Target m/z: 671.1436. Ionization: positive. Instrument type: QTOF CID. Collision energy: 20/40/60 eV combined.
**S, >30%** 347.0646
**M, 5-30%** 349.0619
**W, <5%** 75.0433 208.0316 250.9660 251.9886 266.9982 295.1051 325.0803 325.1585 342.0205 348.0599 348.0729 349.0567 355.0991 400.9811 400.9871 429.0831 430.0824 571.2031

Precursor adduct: [2M+Na]+. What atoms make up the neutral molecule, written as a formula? C12H15F3N2O3S. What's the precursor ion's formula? C24H30F6N4NaO6S2+. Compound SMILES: CCNS(=O)(=O)c1ccc(CC(=O)NCC(F)(F)F)cc1.
